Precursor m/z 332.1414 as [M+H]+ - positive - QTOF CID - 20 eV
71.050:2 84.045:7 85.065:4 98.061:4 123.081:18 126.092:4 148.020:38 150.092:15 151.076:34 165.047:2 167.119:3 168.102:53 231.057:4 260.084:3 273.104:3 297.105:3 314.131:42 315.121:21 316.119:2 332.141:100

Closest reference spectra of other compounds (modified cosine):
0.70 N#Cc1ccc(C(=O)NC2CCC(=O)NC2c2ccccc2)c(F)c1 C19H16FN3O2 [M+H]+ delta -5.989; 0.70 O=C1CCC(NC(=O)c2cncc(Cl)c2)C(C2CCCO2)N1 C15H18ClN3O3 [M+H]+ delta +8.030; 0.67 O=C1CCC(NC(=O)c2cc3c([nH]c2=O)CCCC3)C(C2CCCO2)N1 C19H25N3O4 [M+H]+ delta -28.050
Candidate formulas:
C17H18FN3O3 (+2.7 ppm), C12H18F5N3O2 (+6.7 ppm), C10H23F2N5OS2 (+8.8 ppm); 55 CHNOPSFCl formulas within 10 ppm
Chemical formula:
C17H18FN3O3
Parent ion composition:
C17H19FN3O3+
Fragment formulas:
314.131 C17H17FN3O2+; 168.102 C9H14NO2+; 151.076 C9H11O2+; 148.020 C8H3FNO+; 123.081 C8H11O+
Anyone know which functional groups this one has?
amide, lactam, nitrile, benzene ring, aryl fluoride
Molecular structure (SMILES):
N#Cc1cc(C(=O)NC2CCC(=O)NC2C2CCCO2)ccc1F
Proposed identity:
3-cyano-4-fluoro-N-[(2S,3S)-6-oxo-2-(oxolan-2-yl)piperidin-3-yl]benzamide
